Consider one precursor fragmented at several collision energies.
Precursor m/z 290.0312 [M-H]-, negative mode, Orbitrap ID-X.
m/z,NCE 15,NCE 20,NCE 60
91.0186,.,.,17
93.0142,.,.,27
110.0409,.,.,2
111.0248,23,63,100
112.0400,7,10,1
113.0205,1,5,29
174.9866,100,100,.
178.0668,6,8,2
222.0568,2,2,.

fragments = 113.0205 C6H3F2-, 112.0400 C5H6NO2-, 93.0142 C6H2F-
formula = C11H11F2NO4S
smiles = C1CCN(S(=O)(=O)c2c(F)cccc2F)C1C(=O)O
